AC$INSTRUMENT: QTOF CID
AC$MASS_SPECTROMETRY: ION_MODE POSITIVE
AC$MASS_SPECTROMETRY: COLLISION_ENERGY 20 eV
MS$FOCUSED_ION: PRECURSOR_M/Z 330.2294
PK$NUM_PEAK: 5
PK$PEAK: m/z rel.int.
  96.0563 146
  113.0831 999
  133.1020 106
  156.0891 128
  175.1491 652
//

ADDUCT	[M+H]+
FRAGMENTS	175.1491 C13H19+, 113.0831 C4H9N4+, 96.0563 C4H6N3+
FORMULA	C18H27N5O
RDBE	8
GROUPS	urea; benzene ring
NAME	1-{2-methyl-1-[4-(propan-2-yl)phenyl]propyl}-3-[(1-methyl-1H-1,2,4-triazol-3-yl)methyl]urea
SMILES	CC(C)c1ccc(C(NC(=O)NCc2ncn(C)n2)C(C)C)cc1
